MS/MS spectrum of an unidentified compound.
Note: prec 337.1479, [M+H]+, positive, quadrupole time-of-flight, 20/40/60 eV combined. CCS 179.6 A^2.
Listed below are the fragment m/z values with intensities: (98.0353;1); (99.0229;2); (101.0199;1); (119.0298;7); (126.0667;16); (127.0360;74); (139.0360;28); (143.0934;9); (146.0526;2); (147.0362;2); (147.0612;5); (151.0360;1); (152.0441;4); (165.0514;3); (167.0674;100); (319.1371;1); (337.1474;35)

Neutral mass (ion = [M+H]+): 337.1479 - 1.0073 = 336.1406 Da.
Elemental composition C16H18F2N4O2 (+2.5 ppm, RDBE 9), picked from 55 formulas within 10 ppm.
Candidate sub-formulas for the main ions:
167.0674 C10H9F2+, loss of C6H10N4O2
152.0441 C6H6N3O2+, loss of C10H13F2N
143.0934 C5H11N4O+, loss of C11H8F2O
139.0360 C8H5F2+, loss of C8H14N4O2
127.0360 C7H5F2+, loss of C9H14N4O2
126.0667 C5H8N3O+, loss of C11H11F2NO
Structural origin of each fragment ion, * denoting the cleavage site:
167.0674 *C1(c2ccc(F)cc2F)CCC1
143.0934 *NCCCc1nc(=O)[nH][nH]1
126.0667 *CCCc1nc(=O)[nH][nH]1
Structure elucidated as O=C(NCCCc1nc(=O)[nH][nH]1)C1(c2ccc(F)cc2F)CCC1; its formula is C16H18F2N4O2.
